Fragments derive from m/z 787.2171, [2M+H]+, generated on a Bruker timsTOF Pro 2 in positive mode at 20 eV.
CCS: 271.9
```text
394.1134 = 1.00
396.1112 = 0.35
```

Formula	C19H18ClF2N3O2
